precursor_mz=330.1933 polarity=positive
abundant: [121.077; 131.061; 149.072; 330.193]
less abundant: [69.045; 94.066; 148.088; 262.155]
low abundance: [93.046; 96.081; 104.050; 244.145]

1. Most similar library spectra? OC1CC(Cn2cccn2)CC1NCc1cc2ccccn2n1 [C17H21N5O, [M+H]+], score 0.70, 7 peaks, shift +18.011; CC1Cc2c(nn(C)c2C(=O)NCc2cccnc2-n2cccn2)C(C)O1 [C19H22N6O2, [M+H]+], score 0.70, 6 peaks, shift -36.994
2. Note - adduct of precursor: [M+H]+
3. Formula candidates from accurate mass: C9H25ClFN9O (+1.7 ppm), C17H23N5O2 (+2.6 ppm), C11H25F2N5O4 (-4.4 ppm), C14H27ClF3N3 (+4.4 ppm), C12H24ClN9 (+5.2 ppm); 26 CHNOPSFCl formulas within 10 ppm
4. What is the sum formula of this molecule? C17H23N5O2
5. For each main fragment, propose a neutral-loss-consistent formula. 262.155 C14H20N3O2+, 149.072 C8H9N2O+, 148.088 C8H10N3+, 131.061 C8H7N2+, 121.077 C7H9N2+
6. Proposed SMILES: CCNc1cccnc1C(=O)NC1CC(Cn2ccnc2)CC1O
7. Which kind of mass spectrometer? Bruker timsTOF Pro 2
8. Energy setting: stepped 20/40/60 eV
9. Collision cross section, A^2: 188.4
